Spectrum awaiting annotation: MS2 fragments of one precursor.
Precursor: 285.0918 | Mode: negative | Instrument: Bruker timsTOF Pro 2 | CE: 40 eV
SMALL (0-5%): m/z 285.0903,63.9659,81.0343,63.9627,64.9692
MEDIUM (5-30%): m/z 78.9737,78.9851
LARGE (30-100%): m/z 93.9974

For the [M-H]- case the neutral comes to 285.0918 + 1.0073 = 286.0991 Da.
Tolerance 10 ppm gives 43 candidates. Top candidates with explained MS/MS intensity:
C12H18N2O4S +1.2 ppm, 98%
C11H16FN4O2P -1.4 ppm, 95%
C9H19FN2O5S -2.8 ppm, 98%
C7H19ClN6O2S +4.2 ppm, 98%
Rather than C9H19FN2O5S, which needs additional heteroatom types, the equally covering C12H18N2O4S is selected (+1.2 ppm, RDBE 5).
Can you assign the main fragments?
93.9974 CH4NO2S-, loss of C11H13NO2
78.9851 CH3O2S-, loss of C11H14N2O2
78.9737 HNO2S-, loss of C12H16NO2
Rough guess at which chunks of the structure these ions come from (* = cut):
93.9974 *NS(C)(=O)=O
78.9851 *S(C)(=O)=O
78.9737 *NS(*)(=O)=O
ID: Cc1ccoc1C(=O)N1CCCC(NS(C)(=O)=O)C1  FORMULA: C12H18N2O4S
